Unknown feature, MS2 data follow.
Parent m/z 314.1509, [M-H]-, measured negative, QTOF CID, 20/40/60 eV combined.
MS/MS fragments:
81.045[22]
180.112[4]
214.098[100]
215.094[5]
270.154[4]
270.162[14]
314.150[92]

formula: C17H21N3O3
smiles: Cc1nn(C(C)(C)C)cc1C(=O)NCc1ccc(C(=O)O)cc1
